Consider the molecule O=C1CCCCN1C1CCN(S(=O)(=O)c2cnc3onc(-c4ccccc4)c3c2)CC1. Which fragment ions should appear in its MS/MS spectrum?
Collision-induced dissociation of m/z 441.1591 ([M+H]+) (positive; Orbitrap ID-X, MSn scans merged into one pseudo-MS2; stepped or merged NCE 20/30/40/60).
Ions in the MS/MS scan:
441.159;20 [C22H25N4O4S+] 342.091;30 [C17H16N3O3S+] 261.033;97 [C12H9N2O3S+] 213.066;92 197.071;100 [C12H9N2O+] 185.071;20 184.039;9 169.076;12 [C11H9N2+] 168.068;11 168.044;22 140.049;13 128.049;23 95.049;45 [C6H7O+] 82.065;29 [C5H8N+] 77.039;54 [C6H5+] 51.023;13 [C4H3+]
